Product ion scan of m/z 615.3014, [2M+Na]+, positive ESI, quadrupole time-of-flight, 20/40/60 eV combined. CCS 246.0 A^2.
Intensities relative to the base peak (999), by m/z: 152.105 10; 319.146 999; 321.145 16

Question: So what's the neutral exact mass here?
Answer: 296.1558
Question: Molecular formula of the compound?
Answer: C15H24N2O2S
Question: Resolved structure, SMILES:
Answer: c1cscc1C(C)CNC(=O)NC1CCCCC1CO
